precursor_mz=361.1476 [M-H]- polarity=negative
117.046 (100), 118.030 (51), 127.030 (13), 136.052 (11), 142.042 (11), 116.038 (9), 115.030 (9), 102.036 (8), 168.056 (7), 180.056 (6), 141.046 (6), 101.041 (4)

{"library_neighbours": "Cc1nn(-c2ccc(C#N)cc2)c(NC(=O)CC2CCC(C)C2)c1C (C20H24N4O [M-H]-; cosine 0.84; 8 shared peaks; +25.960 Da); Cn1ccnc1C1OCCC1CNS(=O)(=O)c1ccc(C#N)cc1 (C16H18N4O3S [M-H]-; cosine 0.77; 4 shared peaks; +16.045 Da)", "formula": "C21H19FN4O", "groups": "amide, nitrile, benzene ring, pyrazole, aryl fluoride", "smiles": "Cc1nn(-c2ccc(C#N)cc2)c(NC(=O)CCc2cccc(F)c2)c1C", "instrument": "Bruker timsTOF Pro 2", "collision_energy": "60 eV", "ccs": "190.6"}
